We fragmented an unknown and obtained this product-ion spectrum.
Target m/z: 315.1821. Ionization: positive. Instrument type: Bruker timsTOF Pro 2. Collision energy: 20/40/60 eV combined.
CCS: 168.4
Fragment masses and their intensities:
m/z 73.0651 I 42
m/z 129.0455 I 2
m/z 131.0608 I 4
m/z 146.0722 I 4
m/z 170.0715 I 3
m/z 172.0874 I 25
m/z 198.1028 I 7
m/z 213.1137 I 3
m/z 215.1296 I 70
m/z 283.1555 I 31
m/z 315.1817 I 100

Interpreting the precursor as [M+H]+ gives M = 315.1821 - 1.0073, i.e. 314.1748 Da.
Within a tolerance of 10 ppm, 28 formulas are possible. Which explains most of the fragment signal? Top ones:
C17H22N4O2 +1.7 ppm, 100%
C15H27N2O3P -3.5 ppm, 95%
C9H26N6O4S +3.8 ppm, 95%
C16H27ClN2O2 -4.1 ppm, 95%
Best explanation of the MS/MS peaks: C17H22N4O2 (+1.7 ppm, RDBE 9).
What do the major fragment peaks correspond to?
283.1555 C16H19N4O+, loss of methanol (CH4O)
215.1296 C12H15N4+, loss of C5H8O2
198.1028 C12H12N3+, loss of C5H11NO2
172.0874 C10H10N3+, loss of C7H13NO2
170.0715 C10H8N3+, loss of C7H15NO2
146.0722 C8H8N3+, loss of C9H15NO2
131.0608 C8H7N2+, loss of C9H16N2O2
73.0651 C4H9O+, loss of C13H14N4O
Substructures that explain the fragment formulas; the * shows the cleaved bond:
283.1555 *C(C)(C)C(=O)N1CCN(c2nncc3ccccc23)CC1
215.1296 *N1CCN(c2nncc3ccccc23)CC1
198.1028 *CCN(CC*)c1nncc2ccccc12
146.0722 *N(*)c1nncc2ccccc12
The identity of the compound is N1(c2nncc3ccccc23)CCN(C(=O)C(C)(C)OC)CC1, formula C17H22N4O2.
